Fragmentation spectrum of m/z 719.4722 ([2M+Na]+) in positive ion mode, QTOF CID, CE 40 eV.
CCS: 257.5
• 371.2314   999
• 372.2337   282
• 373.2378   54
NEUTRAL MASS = 348.2413
FORMULA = C20H32N2O3
